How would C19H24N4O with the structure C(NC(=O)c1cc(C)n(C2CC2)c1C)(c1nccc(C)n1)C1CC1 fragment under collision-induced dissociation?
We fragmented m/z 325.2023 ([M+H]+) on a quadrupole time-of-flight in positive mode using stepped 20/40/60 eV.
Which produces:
{"mz": [77.039, 91.055, 120.045, 121.053, 134.097, 162.092], "rel": [3, 3, 5, 6, 3, 100]}
Collision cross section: 182.8
